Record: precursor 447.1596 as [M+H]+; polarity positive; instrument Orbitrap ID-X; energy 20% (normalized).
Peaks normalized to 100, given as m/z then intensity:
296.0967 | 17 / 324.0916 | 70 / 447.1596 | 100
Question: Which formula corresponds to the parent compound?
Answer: C23H22N6O2S
Question: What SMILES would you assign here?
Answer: COc1cccc(NC(=O)C2CCN(c3nc4ccc(-c5cncnc5)nc4s3)CC2)c1
Question: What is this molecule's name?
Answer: N-(3-METHOXYPHENYL)-1-[5-(PYRIMIDIN-5-YL)-[1,3]THIAZOLO[5,4-B]PYRIDIN-2-YL]PIPERIDINE-4-CARBOXAMIDE
